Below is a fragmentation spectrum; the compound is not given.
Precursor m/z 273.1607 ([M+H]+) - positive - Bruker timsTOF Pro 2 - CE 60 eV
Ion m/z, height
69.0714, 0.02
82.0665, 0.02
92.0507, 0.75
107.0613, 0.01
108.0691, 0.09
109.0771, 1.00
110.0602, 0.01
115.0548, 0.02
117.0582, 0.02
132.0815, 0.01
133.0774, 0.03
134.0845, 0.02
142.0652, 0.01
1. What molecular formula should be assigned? C16H20N2O2
2. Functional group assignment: amide; benzene ring
3. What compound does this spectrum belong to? N-(3-cyclopropaneamidophenyl)cyclopentanecarboxamide
4. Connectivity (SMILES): O=C(Nc1cccc(NC(=O)C2CC2)c1)C1CCCC1
